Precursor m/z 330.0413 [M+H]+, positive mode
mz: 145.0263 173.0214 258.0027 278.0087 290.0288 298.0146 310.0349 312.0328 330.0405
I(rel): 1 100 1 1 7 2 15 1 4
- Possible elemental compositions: C11H11F4NO4S (-1.4 ppm), C14H10F3NO3S (+2.1 ppm), C11H11N3O7S (+6.8 ppm); 95 CHNOPSFCl formulas within 10 ppm
- Suggest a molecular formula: C14H10F3NO3S
- What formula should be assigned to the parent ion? C14H11F3NO3S+
- Proposed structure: c1c(C(=O)OC)csc1NC(=O)c1ccccc1C(F)(F)F
- Instrument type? Bruker timsTOF Pro 2
- Energy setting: 20 eV
- CCS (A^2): 168.5
